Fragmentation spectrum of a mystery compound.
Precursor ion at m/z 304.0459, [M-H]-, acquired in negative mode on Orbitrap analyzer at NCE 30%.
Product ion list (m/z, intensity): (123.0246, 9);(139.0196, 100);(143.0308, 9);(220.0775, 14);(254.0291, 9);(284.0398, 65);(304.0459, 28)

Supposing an [M-H]- ion, M works out to 304.0459 + 1.0073 = 305.0532 Da.
Accurate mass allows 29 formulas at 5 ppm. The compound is C12H13F2NO4S (-0.5 ppm, 6 rings plus double bonds).
My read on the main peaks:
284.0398 C12H11FNO4S-, loss of hydrogen fluoride (FH)
254.0291 C11H9FNO3S-, loss of CH3FO
Spectrum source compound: Cc1cc(F)c(S(=O)(=O)NC(=O)C2(C)COC2)cc1F, C12H13F2NO4S.
